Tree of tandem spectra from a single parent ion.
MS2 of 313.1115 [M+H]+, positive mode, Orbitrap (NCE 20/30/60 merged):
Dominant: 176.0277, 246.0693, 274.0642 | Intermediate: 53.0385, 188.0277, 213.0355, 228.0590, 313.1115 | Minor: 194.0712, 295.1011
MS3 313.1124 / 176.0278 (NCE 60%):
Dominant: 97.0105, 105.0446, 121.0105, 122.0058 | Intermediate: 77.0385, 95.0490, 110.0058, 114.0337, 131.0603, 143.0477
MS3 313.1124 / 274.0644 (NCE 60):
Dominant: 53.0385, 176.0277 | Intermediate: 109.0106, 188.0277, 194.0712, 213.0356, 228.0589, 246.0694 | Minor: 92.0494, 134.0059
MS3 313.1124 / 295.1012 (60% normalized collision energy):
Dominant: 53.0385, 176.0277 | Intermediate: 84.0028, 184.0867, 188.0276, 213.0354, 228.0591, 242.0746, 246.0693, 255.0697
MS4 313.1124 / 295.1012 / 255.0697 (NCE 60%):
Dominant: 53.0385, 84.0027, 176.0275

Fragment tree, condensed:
C16H17N4OS+, minus H2O gives C16H15N4S+, minus C3H4 gives C13H11N4S+
Question: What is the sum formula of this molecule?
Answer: C16H16N4OS
Question: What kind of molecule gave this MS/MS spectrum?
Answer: Pyrazolopyrimidines / Pyrazolo1,5-apyrimidines
Question: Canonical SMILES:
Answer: c1sccc1-c1cc2nc(C(=O)NC3CC3)cc(CC)n2n1
Question: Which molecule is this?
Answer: N-CYCLOPROPYL-7-ETHYL-2-(THIOPHEN-3-YL)PYRAZOLO[1,5-A]PYRIMIDINE-5-CARBOXAMIDE
